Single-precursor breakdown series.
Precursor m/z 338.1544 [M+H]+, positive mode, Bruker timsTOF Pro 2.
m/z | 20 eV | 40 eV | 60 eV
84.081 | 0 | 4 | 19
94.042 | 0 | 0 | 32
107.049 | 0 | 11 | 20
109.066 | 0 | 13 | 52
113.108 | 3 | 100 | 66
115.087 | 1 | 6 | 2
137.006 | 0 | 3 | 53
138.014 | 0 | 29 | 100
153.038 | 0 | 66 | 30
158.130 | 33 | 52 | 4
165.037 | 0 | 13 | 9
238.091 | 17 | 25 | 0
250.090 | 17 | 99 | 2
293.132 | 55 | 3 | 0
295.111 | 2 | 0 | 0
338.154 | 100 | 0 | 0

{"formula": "C16H23N3O3S", "smiles": "COc1cccc(SCC(=O)N2CCCN(CC(N)=O)CC2)c1"}
